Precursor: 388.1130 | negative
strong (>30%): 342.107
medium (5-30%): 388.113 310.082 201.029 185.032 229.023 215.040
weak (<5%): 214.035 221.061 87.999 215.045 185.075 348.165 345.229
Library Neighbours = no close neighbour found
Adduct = [M+HCOO]-
Formula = C15H16F3N3O3
Fragments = 342.107 C15H15F3N3O3-, 185.032 C8H4F3N2-
Smiles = COC1CC(CO)N(C(=O)c2ccc3nc(C(F)(F)F)cn3c2)C1
Name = [(2S,4S)-4-methoxy-1-[2-(trifluoromethyl)imidazo[1,2-a]pyridine-6-carbonyl]pyrrolidin-2-yl]methanol
Instrument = Bruker timsTOF Pro 2
Collision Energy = 20/40/60 eV combined
Ccs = 195.6
